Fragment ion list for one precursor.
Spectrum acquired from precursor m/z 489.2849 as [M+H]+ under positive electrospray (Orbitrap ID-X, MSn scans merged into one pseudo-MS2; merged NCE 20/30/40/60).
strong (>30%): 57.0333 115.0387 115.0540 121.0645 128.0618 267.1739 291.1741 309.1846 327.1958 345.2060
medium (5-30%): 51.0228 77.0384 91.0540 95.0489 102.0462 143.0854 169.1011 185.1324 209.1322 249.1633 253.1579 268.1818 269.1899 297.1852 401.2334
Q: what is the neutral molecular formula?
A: C28H40O7
Q: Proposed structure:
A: CCCC(=O)OC1(C(=O)COC(=O)CC)CCC2C3CCC4=CC(=O)CCC4(C)C3C(O)CC21C
Q: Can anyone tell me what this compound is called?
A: Hydrocortisone buteprate
